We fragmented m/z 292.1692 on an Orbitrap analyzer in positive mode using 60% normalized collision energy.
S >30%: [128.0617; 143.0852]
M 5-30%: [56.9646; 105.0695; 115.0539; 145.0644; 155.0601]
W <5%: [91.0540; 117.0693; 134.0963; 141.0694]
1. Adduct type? [M+H-H2O]+
2. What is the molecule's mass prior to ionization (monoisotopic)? 309.1729
3. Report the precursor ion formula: C20H22NO+
4. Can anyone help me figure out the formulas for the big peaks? 145.0644 C10H9O+; 143.0852 C11H11+; 141.0694 C11H9+; 128.0617 C10H8+; 115.0539 C9H7+; 105.0695 C8H9+
5. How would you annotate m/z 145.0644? C10H9O+
6. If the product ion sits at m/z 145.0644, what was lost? C10H13N
7. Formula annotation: C20H23NO2
8. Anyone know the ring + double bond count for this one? 10
9. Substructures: amide, alcohol, benzene ring
10. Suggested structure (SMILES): C1Cc2ccccc2CC1(O)CNC(=O)Cc1cccc(C)c1
